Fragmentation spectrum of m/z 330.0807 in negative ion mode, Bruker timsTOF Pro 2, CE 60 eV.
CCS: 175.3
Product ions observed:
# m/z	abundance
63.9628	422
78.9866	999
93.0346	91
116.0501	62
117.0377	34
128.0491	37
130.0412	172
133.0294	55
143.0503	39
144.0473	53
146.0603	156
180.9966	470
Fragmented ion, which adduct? [M-H]-. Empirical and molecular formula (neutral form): C17H17NO4S. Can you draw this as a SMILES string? CS(=O)(=O)c1ccccc1C(=O)NC1c2ccccc2CC1O.
